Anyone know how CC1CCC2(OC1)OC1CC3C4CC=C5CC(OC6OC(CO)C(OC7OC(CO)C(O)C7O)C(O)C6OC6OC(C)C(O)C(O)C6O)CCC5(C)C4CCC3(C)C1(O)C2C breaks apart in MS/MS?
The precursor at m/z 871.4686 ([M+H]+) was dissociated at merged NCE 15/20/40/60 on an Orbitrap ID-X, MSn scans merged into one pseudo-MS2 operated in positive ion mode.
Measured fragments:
Product m/z | rel. int.
71.0489 | 0.25
85.0281 | 0.39
129.0541 | 0.30
147.0647 | 0.27
279.1074 | 0.28
309.1181 | 0.22
395.2944 | 0.47
413.3050 | 1.00
